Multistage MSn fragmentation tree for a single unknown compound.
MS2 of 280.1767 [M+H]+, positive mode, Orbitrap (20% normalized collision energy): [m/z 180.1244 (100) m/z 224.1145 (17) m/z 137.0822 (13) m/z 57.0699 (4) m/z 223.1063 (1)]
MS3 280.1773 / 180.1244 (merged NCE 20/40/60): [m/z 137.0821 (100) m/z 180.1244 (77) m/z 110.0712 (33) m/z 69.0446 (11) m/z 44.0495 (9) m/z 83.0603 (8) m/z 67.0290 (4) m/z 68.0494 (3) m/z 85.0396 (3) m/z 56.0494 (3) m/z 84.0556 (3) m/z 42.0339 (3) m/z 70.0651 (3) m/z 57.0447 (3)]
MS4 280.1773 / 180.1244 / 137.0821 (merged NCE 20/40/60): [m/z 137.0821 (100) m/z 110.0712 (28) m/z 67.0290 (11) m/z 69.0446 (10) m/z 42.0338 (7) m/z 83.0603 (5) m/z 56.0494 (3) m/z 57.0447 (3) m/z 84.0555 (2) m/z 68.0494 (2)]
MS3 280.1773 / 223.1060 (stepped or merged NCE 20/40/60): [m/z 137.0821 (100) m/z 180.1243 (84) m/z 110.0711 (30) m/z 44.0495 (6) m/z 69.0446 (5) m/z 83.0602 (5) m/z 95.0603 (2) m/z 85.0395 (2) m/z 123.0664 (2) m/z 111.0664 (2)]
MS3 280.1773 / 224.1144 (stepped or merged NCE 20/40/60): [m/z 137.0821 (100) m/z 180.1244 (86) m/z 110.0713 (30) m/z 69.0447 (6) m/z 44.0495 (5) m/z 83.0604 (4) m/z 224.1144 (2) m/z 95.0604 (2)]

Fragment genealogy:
C13H22N5O2+, minus C5H8O2 gives C8H14N5+, minus C2H5N gives C6H9N4+
C13H22N5O2+, minus C4H9 gives C9H13N5O2+
C13H22N5O2+, minus C4H8 gives C9H14N5O2+
FORMULA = C13H21N5O2
SMILES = n1cc(N)cnc1N1CCN(C(=O)OC(C)(C)C)CC1
